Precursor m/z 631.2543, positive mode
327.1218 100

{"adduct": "[2M+Na]+", "formula": "C18H16N4O", "fragments": "327.1218 C18H16N4NaO+", "rdbe": "13", "instrument": "Bruker timsTOF Pro 2", "collision_energy": "20 eV", "ccs": "260.6"}
